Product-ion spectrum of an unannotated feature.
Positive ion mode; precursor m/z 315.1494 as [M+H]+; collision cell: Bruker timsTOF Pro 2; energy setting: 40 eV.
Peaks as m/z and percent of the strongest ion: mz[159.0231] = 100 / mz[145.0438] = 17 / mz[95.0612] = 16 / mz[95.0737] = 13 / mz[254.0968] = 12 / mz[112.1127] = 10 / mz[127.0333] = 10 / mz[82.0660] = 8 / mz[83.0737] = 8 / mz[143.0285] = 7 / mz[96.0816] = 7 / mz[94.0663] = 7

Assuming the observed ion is [M+H]+, M is 315.1494 - 1.0073 = 314.1421 Da.
Exam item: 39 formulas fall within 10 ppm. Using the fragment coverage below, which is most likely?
C13H19F5N2O +1.2 ppm, 84%
C11H16F2N8O +1.9 ppm, 84%
C13H22N4O3S +2.7 ppm, 97%
C11H24FN2O5P +4.6 ppm, 85%
Going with C13H22N4O3S here - most fragments fit it, +2.7 ppm off, RDBE 5.
My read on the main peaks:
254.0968 C11H16N3O2S+, loss of C2H7NO
145.0438 C5H9N2OS+, loss of C8H14N2O2
143.0285 C5H7N2OS+, loss of C8H16N2O2
112.1127 C7H14N+, loss of C6H9N3O3S
96.0816 C6H10N+, loss of C7H13N3O3S
95.0737 C6H9N+, loss of C7H14N3O3S
95.0612 C5H7N2+, loss of C8H16N2O3S
83.0737 C5H9N+, loss of C8H14N3O3S
82.0660 C5H8N+, loss of C8H15N3O3S
The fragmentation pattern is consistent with Cc1nc(S(=O)(=O)N2CCCC(CC(N)=O)CC2)cn1C, formula C13H22N4O3S.
